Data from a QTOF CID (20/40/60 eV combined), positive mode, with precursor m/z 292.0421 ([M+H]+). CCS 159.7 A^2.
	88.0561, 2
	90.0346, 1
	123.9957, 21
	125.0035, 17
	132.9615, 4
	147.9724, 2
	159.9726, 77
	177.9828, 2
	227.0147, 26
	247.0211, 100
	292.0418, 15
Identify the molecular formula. C11H12Cl2FN3O
SMILES: NC(=O)C1CC(F)CN1Cc1ncc(Cl)cc1Cl
